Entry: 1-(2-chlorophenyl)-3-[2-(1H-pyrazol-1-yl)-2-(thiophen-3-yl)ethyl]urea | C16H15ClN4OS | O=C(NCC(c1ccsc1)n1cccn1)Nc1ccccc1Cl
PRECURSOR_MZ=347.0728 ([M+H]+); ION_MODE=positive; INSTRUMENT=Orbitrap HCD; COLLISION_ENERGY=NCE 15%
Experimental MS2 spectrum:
mz	intensity	assignment
69.045	310	C3H5N2+
126.037	904	C6H8NS+
128.026	51	C6H7ClN+
152.016	136	C7H6NOS+
194.075	63	C9H12N3S+
220.054	657	C10H10N3OS+
279.035	999	C13H12ClN2OS+
347.073	81	C16H16ClN4OS+
